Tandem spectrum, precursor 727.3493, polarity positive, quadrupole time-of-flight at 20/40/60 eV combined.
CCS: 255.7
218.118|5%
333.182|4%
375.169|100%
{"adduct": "[2M+Na]+", "neutral_mass": "352.1798", "formula": "C18H25FN2O4", "fragments": "375.169 C18H25FN2NaO4+; 218.118 C13H16NO2+", "smiles": "COc1cccc(OCCN2CC(F)CC2C(=O)N2CCOCC2)c1"}
